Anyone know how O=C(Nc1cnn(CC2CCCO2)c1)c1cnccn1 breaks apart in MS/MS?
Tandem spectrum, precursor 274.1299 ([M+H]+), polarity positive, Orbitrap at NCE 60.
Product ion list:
strong (>30%): 43.0177 [C2H3O+] 67.0539 [C5H7+] 97.0394 172.0618 [C8H6N5+]
medium (5-30%): 41.0384 [C3H5+] 55.0540 [C4H7+] 57.0696 [C4H9+] 79.0288 [C4H3N2+]
